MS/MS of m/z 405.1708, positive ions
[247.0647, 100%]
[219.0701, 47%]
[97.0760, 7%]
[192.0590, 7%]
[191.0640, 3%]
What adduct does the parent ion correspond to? [M+H]+. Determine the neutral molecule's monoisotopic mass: 404.1631. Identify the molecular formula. C18H24N6O3S. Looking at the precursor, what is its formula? C18H25N6O3S+. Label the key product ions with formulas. 247.0647 C11H11N4OS+, 219.0701 C10H11N4S+, 192.0590 C9H10N3S+, 97.0760 C5H9N2+. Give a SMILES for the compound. CCOC(=O)N1CCN(C(=O)CSc2ccc(-n3nc(C)cc3C)nn2)CC1. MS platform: Orbitrap ID-X. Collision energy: merged NCE 15/20/60.
